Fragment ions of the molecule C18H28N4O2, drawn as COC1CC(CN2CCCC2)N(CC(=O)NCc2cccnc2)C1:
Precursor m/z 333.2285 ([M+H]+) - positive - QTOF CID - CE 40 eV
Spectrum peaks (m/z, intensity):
(86.0611 : 0.40)
(92.0504 : 0.33)
(94.0662 : 0.88)
(97.0661 : 1.00)
(126.0921 : 0.62)
(137.0719 : 0.32)
(230.1297 : 0.62)
(262.1557 : 0.48)
Ion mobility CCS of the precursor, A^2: 180.3
